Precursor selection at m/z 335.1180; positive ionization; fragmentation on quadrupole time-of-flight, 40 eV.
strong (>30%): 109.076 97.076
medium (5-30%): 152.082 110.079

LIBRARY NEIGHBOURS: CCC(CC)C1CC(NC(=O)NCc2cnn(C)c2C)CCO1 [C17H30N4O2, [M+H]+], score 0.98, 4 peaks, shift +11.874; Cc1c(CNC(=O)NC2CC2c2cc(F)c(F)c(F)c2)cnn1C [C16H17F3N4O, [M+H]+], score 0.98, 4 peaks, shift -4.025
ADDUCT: [M+H]+
CANDIDATE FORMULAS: C8H24ClN6O2PS (-0.1 ppm), C15H18N4O3S (+2.3 ppm), C12H22N4O3S2 (-7.8 ppm), C10H22ClF2N4O2P (-8.9 ppm), C20H18N2OS (-9.8 ppm); 79 CHNOPSFCl formulas within 10 ppm
FORMULA: C15H18N4O3S
PRECURSOR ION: C15H19N4O3S+
SMILES: c1(C)c(CNC(=O)NC2CS(=O)(=O)c3ccccc32)cnn1C
